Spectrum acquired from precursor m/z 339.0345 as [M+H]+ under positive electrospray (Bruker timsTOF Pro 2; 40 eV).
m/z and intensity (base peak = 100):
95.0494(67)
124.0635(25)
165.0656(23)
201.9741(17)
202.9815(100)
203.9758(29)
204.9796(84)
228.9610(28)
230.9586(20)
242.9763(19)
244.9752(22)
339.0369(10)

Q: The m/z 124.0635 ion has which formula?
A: C6H8N2O+
Q: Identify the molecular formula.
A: C14H15BrN2O3
Q: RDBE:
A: 8
Q: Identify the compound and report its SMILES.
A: Cc1ccc(CCC(=O)Nc2cc(Br)c(=O)n(C)c2)o1
Q: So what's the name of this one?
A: N-(5-bromo-1-methyl-6-oxo-1,6-dihydropyridin-3-yl)-3-(5-methylfuran-2-yl)propanamide
